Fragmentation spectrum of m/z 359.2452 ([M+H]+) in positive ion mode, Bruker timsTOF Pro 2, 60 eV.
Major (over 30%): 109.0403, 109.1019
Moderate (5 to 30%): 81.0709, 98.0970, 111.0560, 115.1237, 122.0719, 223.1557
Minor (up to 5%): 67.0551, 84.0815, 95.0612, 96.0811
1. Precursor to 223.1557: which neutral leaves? C9H12O
2. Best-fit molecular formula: C20H30N4O2
3. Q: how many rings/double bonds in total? 8
4. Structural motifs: amide; pyrrolidine; pyrazole
5. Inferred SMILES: N(CC1CN(C(=O)C2CC3CCC2CC3)CC1C)C(=O)c1n[nH]cc1C
